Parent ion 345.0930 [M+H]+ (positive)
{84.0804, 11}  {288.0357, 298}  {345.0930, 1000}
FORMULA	C17H17ClN4S
SMILES	CN1CCN(c2ncnc3scc(-c4ccccc4Cl)c23)CC1
INSTRUMENT	Orbitrap ID-X
COLLISION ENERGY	15% (normalized)
